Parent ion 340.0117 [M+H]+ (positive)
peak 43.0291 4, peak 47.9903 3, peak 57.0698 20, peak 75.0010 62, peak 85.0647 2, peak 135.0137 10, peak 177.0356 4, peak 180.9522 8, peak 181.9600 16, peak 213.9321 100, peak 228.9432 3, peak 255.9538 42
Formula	C13H14BrN3OS
Diagnostic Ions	57.0698 = butyl cation
Rdbe	8
Smiles	CC(C)CC(=O)Nc1nc(-c2ccc(Br)cc2)ns1
Instrument	Orbitrap ID-X
Collision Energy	NCE 60
